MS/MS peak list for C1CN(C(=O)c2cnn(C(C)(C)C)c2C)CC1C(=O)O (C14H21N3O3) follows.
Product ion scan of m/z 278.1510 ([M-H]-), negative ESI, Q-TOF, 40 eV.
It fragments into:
strong (>30%): 81.0463 137.1085
medium (5-30%): 178.0977 124.0521
weak (<5%): 162.0671 121.0783 80.0503 136.0506 80.0383 108.0330 123.0437
CCS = 173.5
